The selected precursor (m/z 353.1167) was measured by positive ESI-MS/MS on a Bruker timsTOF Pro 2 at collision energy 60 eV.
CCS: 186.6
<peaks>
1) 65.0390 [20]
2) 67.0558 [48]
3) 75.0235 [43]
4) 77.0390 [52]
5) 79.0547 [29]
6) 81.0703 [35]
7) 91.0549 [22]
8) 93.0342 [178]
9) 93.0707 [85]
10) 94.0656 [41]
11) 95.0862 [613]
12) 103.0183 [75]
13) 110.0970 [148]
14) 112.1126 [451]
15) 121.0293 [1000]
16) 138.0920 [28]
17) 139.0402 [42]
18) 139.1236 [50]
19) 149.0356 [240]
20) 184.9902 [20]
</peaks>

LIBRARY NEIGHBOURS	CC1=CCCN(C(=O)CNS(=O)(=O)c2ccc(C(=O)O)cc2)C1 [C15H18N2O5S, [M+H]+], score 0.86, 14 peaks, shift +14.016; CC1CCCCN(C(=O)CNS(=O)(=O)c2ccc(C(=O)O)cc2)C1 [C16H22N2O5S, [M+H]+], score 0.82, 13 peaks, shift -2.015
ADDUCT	[M+H]+
NEUTRAL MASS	352.1093
FORMULA	C16H20N2O5S
FRAGMENTS	121.0293 C7H5O2+; 112.1126 C7H14N+; 110.0970 C7H12N+; 103.0183 C7H3O+; 95.0862 C7H11+; 93.0707 C7H9+; 93.0342 C6H5O+; 77.0390 C6H5+
SMILES	O=C(O)c1ccc(S(=O)(=O)NCC(=O)N2CC3CCCC3C2)cc1
